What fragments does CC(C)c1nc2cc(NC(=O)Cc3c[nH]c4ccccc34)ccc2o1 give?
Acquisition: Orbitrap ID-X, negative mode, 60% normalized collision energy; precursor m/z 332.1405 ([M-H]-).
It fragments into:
175.0870/1.000
160.0635/0.179
157.0523/0.022
146.0607/0.034
132.0323/0.891
130.0656/0.488
128.0500/0.328
106.0293/0.028
104.0375/0.164
78.0344/0.022
